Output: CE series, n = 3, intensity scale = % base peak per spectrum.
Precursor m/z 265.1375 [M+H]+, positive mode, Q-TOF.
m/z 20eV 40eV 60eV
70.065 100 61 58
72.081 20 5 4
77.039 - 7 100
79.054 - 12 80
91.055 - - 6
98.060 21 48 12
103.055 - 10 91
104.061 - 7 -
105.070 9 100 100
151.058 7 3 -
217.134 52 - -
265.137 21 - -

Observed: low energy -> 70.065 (C4H8N+) base peak; high energy -> 77.039 (C6H5+) base peak.
- Chemical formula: C14H20N2OS
- Propose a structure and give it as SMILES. CSCc1cccc(CNC(=O)N2CCCC2)c1
